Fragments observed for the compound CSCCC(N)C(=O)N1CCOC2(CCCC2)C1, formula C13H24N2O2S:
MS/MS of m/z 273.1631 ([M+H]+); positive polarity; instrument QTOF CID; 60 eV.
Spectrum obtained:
74.0599	20	C3H8NO+
77.0384	16	C6H5+
79.0543	70	C6H7+
81.0701	100	C6H9+
97.0891	11	C6H11N+
98.0961	17	C6H12N+
142.1226	34	C8H16NO+
Collision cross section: 167.9
